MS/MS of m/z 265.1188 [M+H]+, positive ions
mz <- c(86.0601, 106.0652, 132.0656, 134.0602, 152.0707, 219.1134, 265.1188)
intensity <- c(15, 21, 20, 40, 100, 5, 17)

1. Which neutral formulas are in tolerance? C13H22ClFS (+0.2 ppm), C13H16N2O4 (+2.0 ppm), C14H12N6 (-3.1 ppm), C11H21O5P (-4.3 ppm), C12H21ClO4 (-5.0 ppm); 8 CHNOPSFCl formulas within 5 ppm
2. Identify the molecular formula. C13H16N2O4
3. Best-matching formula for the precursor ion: C13H17N2O4+
4. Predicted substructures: carboxylic acid, amide, pyridine, morpholine
5. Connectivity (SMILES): O=C(O)C1COCCN1C(=O)CCc1cccnc1
6. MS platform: Orbitrap ID-X
7. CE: NCE 30%
